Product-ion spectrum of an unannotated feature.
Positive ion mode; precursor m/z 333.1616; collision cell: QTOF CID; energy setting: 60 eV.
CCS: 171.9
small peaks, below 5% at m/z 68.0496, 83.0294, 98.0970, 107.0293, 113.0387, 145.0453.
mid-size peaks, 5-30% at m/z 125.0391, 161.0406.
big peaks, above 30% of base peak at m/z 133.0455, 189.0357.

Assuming [M+H]+, what neutral mass results? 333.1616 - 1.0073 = 332.1543 Da.
52 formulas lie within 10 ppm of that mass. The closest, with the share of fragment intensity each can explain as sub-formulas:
C11H21FN8OS +0.1 ppm, 85%
C9H23F2N6O3P +1.8 ppm, 97%
C18H21FN2O3 +2.1 ppm, 100%
C10H20N8O5 -4.0 ppm, 91%
C18H21FN2O3 accounts for the largest share of fragment intensity and is selected (+2.1 ppm, RDBE 9).
Main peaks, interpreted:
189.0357 C11H6FO2+, loss of C7H16N2O
161.0406 C10H6FO+, loss of C8H16N2O2
133.0455 C9H6F+, loss of C9H16N2O3
125.0391 C10H5+, loss of C8H17FN2O3
98.0970 C6H12N+, loss of C12H10FNO3
The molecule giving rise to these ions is CN(C)CC1(O)CCN(C(=O)c2occc2-c2ccc(F)cc2)C1 (C18H21FN2O3).
